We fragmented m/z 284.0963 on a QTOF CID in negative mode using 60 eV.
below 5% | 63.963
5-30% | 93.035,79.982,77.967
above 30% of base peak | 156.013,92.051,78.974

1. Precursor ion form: [M-H]-
2. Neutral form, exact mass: 285.1035
3. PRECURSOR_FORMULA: C13H18NO4S-
4. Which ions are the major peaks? 156.013 C6H6NO2S-; 92.051 C6H6N-; 78.974 HNO2S-
5. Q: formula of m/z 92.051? C6H6N-
6. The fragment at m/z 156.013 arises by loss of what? C7H12O2
7. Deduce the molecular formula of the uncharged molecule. C13H19NO4S
8. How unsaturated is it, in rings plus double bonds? 5
9. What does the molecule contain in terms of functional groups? carboxylic acid, sulfonamide, benzene ring
10. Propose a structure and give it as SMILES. CC(C)(C)C(CC(=O)O)NS(=O)(=O)c1ccccc1
11. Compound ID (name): 3-benzenesulfonamido-4,4-dimethylpentanoic acid
